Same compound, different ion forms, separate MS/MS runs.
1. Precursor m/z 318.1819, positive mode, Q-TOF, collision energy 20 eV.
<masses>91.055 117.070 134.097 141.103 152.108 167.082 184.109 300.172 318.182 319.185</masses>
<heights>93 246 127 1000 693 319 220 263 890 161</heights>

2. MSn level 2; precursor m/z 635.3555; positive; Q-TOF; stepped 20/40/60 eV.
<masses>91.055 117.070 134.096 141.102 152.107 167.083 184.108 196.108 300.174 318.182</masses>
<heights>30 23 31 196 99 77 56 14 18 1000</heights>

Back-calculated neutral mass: 317.1746 from 318.1819 as [M+H]+; 317.1741 from 635.3555 as [2M+H]+.
- Empirical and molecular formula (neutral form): C17H23N3O3
- Which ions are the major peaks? from the [M+H]+ precursor, 300.172 C17H22N3O2+, 167.082 C8H11N2O2+, 152.108 C9H14NO+, 141.103 C7H13N2O+, 117.070 C9H9+
- Propose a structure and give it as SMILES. C(c1ccccc1)C(CO)NC(=O)Nc1cc(C(C)(C)C)on1
